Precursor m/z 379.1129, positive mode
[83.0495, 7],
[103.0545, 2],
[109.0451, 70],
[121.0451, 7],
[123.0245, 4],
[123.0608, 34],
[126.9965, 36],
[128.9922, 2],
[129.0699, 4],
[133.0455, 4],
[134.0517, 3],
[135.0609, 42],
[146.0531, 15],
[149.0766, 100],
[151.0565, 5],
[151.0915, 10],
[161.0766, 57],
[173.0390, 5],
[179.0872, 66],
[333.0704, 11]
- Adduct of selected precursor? [M+H]+
- Molecular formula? C18H19FN2O4S
- Key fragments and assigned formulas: 179.0872 C11H12FO+; 149.0766 C10H10F+; 109.0451 C7H6F+
- Can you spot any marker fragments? 109.0451 = fluorobenzyl
- Groups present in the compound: ester, amide, benzene ring, thiazole, aryl fluoride
- Tentative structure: CCOC(=O)c1csc(NC(=O)C2(c3cccc(F)c3)CCOCC2)n1
- Instrument: Bruker timsTOF Pro 2
- Which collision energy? 40 eV
- CCS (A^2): 191.1
